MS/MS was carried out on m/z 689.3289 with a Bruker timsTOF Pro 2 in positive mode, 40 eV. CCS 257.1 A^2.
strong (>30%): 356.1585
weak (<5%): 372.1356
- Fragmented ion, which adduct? [2M+Na]+
- Neutral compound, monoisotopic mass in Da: 333.1689
- Predicted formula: C17H23N3O4
- Formula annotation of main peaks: 356.1585 C17H23N3NaO4+
